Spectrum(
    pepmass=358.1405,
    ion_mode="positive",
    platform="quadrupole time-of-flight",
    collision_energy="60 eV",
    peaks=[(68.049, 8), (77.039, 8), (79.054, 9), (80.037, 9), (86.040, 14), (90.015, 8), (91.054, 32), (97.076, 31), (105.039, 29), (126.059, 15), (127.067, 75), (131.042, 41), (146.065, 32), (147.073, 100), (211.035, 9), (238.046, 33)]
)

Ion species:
[M+H]+
Determine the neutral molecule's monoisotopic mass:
357.1323
Give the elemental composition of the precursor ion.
C16H22F2N3O2S+
Main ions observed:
147.073 C6H9F2N2+, 131.042 C5H5F2N2+, 127.067 C6H8FN2+, 97.076 C5H9N2+, 91.054 C7H7+
Give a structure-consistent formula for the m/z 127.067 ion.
C6H8FN2+
From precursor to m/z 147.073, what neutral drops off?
C10H13NO2S
Neutral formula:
C16H21F2N3O2S
Ring/double-bond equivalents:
7
What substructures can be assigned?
sulfonamide, pyrrolidine, pyrazole
Connectivity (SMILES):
Cc1nn(C)c(S(=O)(=O)N2CC3C4C=CC(CC4)C3C2)c1C(F)F
